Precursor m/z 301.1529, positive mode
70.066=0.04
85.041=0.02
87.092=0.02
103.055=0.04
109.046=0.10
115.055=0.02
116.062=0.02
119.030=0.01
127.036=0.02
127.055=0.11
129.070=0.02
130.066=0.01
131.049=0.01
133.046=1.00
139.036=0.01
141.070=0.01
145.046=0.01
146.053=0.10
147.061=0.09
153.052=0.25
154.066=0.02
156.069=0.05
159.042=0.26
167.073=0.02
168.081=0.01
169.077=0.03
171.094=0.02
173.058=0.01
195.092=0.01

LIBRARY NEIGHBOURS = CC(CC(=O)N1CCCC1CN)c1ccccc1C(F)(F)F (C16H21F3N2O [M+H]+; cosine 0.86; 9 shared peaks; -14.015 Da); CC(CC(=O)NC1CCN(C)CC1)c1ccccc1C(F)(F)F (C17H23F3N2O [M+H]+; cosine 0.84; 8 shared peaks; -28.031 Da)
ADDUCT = [M+H]+
NEUTRAL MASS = 300.1449
FORMULA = C15H19F3N2O
DIAGNOSTIC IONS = 70.066 = pyrrolinium (proline/pyrrolidine immonium)
NAME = 1-[(3R)-3-aminopyrrolidin-1-yl]-3-[2-(trifluoromethyl)phenyl]butan-1-one
SMILES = CC(CC(=O)N1CCC(N)C1)c1ccccc1C(F)(F)F
INSTRUMENT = Bruker timsTOF Pro 2
COLLISION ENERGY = 60 eV
CCS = 161.7
